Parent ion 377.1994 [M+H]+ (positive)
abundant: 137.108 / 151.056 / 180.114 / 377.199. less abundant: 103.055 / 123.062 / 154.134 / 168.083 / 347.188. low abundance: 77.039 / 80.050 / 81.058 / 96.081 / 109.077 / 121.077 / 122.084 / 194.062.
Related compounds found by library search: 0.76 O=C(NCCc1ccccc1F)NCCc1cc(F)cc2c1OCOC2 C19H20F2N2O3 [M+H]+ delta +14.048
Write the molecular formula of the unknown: C19H25FN4O3
Can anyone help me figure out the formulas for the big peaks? 347.188 C18H24FN4O2+; 168.083 C9H11FNO+; 154.134 C8H16N3+; 151.056 C9H8FO+; 123.062 C8H8F+
Note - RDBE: 9
Give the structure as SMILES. Cc1nn(C)c(C)c1CCNC(=O)NCCc1cc(F)cc2c1OCOC2
MS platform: Bruker timsTOF Pro 2
Energy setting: stepped 20/40/60 eV
Collision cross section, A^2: 175.5
